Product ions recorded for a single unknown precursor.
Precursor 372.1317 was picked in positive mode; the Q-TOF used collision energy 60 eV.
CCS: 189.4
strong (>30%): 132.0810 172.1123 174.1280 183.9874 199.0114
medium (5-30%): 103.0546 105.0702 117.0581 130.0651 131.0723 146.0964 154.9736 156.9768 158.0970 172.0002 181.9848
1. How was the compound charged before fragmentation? [M+H]+
2. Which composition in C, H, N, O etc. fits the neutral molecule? C18H21N5S2
3. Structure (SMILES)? CSc1nc2ncnc(NC(C)c3cccc(N4CCCC4)c3)c2s1
4. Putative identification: 2-(methylsulfanyl)-N-{1-[3-(pyrrolidin-1-yl)phenyl]ethyl}-[1,3]thiazolo[4,5-d]pyrimidin-7-amine
